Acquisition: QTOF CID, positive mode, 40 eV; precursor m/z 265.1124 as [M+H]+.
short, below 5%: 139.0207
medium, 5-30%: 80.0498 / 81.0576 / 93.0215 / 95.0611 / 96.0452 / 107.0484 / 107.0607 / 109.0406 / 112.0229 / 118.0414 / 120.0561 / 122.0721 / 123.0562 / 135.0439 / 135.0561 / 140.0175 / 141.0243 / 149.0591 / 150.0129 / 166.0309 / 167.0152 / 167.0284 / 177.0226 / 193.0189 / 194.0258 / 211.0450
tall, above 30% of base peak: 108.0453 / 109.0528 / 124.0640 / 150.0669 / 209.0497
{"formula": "C12H16N4OS", "name": "5-[3-(butan-2-ylsulfanyl)-4H-1,2,4-triazol-4-yl]-2-methoxypyridine", "smiles": "CCC(C)Sc1nncn1-c1ccc(OC)nc1"}
